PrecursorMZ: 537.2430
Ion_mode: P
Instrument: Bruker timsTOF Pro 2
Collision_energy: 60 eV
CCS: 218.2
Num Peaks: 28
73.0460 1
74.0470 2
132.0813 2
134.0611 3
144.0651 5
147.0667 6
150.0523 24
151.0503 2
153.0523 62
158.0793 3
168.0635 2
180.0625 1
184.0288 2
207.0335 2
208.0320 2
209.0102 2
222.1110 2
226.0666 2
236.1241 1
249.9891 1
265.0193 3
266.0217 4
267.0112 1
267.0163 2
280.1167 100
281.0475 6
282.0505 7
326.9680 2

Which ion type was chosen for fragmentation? [2M+Na]+. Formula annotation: C12H19NO5. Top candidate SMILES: C1OCCN(C(=O)COCC2CC2)C1CC(=O)O. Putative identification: 2-{4-[2-(cyclopropylmethoxy)acetyl]morpholin-3-yl}acetic acid.
